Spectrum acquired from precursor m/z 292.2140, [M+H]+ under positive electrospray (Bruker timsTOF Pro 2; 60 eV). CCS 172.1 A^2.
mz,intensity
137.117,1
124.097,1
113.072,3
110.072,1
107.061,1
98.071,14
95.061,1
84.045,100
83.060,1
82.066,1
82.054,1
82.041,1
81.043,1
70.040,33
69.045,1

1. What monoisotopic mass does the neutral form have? 291.2059
2. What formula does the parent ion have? C15H26N5O+
3. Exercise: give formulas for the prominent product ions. 98.071 C4H8N3+, 84.045 C4H6NO+, 70.040 C2H4N3+
4. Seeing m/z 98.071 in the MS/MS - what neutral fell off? C11H18N2O
5. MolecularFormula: C15H25N5O
6. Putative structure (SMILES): CCn1nncc1CNC1CC(=O)N(C2CCCCC2)C1
